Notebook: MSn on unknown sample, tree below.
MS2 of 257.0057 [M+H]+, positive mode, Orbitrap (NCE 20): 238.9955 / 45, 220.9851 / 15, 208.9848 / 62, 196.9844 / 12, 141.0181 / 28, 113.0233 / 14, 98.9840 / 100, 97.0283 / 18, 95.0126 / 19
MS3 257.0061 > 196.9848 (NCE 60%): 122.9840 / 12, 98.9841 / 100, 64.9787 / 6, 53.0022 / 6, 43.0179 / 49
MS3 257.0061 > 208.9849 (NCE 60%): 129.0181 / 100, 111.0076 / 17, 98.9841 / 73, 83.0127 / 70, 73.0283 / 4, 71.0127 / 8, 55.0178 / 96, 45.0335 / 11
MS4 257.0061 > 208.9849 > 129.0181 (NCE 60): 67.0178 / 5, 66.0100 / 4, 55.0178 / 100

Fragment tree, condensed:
C6H10O9P+ -(C2H4O2)-> C4H6O7P+
C6H10O9P+ -(CH4O2)-> C5H6O7P+ -(HO3P)-> C5H5O4+
Q: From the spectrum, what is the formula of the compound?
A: C6H9O9P
Q: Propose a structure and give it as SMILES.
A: O=C1OC(C(O)CO)C(O)=C1OP(=O)(O)O
Q: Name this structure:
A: L-Ascorbic acid 2-phosphate
